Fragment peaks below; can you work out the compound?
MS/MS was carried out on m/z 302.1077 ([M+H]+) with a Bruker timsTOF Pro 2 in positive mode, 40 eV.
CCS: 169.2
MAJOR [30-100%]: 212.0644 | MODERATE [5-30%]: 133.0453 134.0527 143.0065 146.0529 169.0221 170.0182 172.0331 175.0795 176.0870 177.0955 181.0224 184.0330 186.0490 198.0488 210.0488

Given [M+H]+, one obtains M = 302.1077 - 1.0073 = 301.1004 Da.
Taking C13H17ClFN3O2 from the 38 candidates at 10 ppm (+3.6 ppm error, RDBE 6).
The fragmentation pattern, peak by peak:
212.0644 C11H12ClFN+, loss of C2H6N2O2
210.0488 C11H10ClFN+, loss of C2H8N2O2
186.0490 C9H10ClFN+, loss of C4H8N2O2
184.0330 C9H8ClFN+, loss of C4H10N2O2
177.0955 C11H12FN+, loss of C2H6ClN2O2
172.0331 C8H8ClFN+, loss of C5H10N2O2
146.0529 C10H7F+, loss of C3H11ClN3O2
143.0065 C7H5ClF+, loss of C6H13N3O2
134.0527 C9H7F+, loss of C4H11ClN3O2
Pretty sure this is c1(Cl)ccc(C2C(NC(=O)NOC)CCN2C)cc1F - formula checks out as C13H17ClFN3O2.
